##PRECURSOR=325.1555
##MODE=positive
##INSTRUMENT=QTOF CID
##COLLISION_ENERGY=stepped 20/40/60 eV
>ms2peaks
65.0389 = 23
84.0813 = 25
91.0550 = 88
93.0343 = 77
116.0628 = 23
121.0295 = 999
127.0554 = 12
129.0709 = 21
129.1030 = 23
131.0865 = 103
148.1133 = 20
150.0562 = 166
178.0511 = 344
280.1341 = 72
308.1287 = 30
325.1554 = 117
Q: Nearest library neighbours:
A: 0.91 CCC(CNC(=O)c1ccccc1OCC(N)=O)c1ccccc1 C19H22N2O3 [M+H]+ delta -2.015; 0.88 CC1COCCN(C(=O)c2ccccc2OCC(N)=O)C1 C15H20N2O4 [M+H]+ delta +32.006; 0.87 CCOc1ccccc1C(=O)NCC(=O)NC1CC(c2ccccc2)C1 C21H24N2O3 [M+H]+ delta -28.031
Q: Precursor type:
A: [M+H]+
Q: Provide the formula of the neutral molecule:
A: C19H20N2O3
Q: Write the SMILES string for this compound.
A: NC(=O)COc1ccccc1C(=O)NC1CC(c2ccccc2)C1
